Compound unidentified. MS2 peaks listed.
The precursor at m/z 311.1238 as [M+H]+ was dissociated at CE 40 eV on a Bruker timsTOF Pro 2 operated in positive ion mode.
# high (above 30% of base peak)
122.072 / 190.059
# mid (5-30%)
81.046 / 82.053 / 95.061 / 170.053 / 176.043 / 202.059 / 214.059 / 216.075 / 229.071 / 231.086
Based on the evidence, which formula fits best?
C13H13F3N6
Putative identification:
2-[4-(pyrazin-2-yl)piperazin-1-yl]-4-(trifluoromethyl)pyrimidine
Structure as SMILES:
FC(F)(F)c1ccnc(N2CCN(c3cnccn3)CC2)n1
